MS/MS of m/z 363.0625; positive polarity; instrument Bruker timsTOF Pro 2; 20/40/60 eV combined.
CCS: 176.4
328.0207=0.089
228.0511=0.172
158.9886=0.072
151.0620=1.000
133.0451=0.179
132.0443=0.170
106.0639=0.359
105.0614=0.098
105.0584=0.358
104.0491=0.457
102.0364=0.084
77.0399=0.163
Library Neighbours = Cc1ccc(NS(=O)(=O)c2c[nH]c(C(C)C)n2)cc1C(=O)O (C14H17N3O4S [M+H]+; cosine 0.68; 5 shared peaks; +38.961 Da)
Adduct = [M+NH4]+
Formula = C14H10F3NO4S
Fragments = 151.0620 C8H9NO2+; 132.0443 C8H6NO+; 106.0639 C7H8N+; 104.0491 C7H6N+
Groups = carboxylic acid, aniline nitrogen, sulfonamide, benzene ring, aryl fluoride
Smiles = Cc1ccc(NS(=O)(=O)c2cc(F)c(F)cc2F)cc1C(=O)O
